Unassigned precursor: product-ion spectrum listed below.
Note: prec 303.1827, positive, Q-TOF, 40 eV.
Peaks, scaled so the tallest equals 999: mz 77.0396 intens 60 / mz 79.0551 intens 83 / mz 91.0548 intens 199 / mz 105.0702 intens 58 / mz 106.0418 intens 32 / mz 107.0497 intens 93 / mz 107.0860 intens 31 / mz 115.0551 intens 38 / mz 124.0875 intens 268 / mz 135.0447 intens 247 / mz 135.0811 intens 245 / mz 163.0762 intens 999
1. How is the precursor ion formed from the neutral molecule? [M+H]+
2. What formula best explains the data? C16H22N4O2
3. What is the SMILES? CCOc1cc(C(=O)NCC(C)c2nncn2C)ccc1C
